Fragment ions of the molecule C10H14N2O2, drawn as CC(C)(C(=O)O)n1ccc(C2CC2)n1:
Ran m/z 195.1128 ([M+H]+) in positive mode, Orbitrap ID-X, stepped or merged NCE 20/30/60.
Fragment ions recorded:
41.038/51
59.049/110
67.041/21
69.044/61
81.044/628
82.065/32
99.055/37
109.076/657
123.091/30
149.107/904
195.113/999
